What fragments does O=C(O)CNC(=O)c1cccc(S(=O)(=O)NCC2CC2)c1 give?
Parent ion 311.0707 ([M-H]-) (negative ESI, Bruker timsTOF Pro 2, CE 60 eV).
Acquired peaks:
strong (> 30 %):
134.0281 / 132.0461 / 131.0377 / 123.9997 / 64.9701 / 63.9624
medium (5–30 %):
177.9967 / 162.0011 / 146.0251 / 139.9933 / 133.0215 / 118.0308 / 108.0042 / 107.0495 / 103.0428 / 93.0341
